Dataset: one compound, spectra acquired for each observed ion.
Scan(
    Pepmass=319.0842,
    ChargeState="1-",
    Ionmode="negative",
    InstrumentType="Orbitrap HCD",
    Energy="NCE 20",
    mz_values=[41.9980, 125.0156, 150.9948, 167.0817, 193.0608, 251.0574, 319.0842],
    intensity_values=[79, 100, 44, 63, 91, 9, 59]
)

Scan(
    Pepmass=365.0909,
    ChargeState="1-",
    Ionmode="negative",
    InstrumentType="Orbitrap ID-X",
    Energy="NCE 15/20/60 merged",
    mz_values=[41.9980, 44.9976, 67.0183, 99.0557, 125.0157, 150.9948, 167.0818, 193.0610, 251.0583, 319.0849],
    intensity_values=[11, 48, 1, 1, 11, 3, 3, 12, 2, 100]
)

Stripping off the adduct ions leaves 320.0915 from 319.0842 as [M-H]-; 320.0927 from 365.0909 as [M+HCOO]-.
Q: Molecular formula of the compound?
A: C16H17ClN2O3
Q: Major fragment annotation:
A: from the [M-H]- precursor, 193.0608 C9H9N2O3-, 167.0817 C8H11N2O2-, 150.9948 C8H4ClO-, 125.0156 C7H6Cl-, 41.9980 CNO-
Q: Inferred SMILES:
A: c1ccc(C(=O)NCCCNC(=O)Cc2ccc(Cl)cc2)o1
Q: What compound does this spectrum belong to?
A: N-(3-{[(4-chlorophenyl)acetyl]amino}propyl)furan-2-carboxamide
